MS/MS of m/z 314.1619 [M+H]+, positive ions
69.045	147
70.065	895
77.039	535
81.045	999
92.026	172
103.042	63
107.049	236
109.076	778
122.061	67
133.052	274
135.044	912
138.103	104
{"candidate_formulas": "C10H25Cl2N7 (-0.7 ppm), C16H19N5O2 (+2.4 ppm), C13H23ClF3N3 (+4.4 ppm); 28 CHNOPSFCl formulas within 10 ppm", "formula": "C16H19N5O2", "diagnostic_ions": "77.039 = phenyl", "smiles": "COc1ccc(-c2nnc(CNC(C)Cn3cccn3)o2)cc1", "instrument": "Bruker timsTOF Pro 2", "collision_energy": "60 eV", "ccs": "176.3"}
